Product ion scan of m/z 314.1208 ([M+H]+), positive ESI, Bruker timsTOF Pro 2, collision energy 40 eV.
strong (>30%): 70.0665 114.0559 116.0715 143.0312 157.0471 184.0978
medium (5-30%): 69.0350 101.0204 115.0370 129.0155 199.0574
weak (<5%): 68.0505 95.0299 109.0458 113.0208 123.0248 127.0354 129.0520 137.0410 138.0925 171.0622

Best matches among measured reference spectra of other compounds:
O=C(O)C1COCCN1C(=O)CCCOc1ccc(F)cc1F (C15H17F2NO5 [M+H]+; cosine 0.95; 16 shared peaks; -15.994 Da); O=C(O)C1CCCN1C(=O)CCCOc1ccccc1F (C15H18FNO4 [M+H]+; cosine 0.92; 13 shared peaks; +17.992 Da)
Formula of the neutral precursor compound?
C15H17F2NO4
Anything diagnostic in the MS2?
70.0665 = pyrrolinium (proline/pyrrolidine immonium)
Count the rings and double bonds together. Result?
7
Structural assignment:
O=C(O)C1CCCN1C(=O)CCCOc1ccc(F)cc1F
